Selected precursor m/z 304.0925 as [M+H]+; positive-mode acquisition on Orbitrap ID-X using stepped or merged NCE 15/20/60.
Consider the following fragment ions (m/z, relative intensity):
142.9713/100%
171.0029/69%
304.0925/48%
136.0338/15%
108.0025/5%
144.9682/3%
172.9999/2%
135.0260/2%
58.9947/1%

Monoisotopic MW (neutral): 303.0848. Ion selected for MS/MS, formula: C17H19ClNS+. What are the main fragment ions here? 171.0029 C8H8ClS+, 142.9713 C6H4ClS+, 136.0338 C8H8S+, 108.0025 C6H4S+. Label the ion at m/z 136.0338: C8H8S+. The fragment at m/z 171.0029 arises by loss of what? C9H11N. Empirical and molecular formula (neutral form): C17H18ClNS. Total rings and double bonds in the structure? 9. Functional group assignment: tertiary amine, thioether, benzene ring, aryl chloride. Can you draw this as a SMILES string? Clc1ccc(SCCN2CCc3ccccc3C2)cc1.
